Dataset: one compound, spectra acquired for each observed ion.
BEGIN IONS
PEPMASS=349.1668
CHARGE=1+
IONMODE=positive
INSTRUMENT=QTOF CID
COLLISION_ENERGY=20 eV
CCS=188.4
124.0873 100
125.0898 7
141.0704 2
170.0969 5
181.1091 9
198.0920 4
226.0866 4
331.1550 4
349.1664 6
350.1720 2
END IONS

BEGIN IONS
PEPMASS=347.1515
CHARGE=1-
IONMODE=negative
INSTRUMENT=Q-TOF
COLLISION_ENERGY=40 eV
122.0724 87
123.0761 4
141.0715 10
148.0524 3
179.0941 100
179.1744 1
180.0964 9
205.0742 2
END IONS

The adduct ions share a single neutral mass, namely 348.1595 from 349.1668 as [M+H]+; 348.1588 from 347.1515 as [M-H]-.
Question: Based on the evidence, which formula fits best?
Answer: C20H20N4O2
Question: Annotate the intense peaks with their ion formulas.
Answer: from the [M+H]+ precursor, 226.0866 C14H12NO2+, 198.0920 C13H12NO+, 181.1091 C8H13N4O+, 170.0969 C12H12N+, 124.0873 C6H10N3+
Question: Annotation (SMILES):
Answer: O=C(Cc1cccc2ccccc12)NCC(=O)Nc1cc(C2CC2)n[nH]1
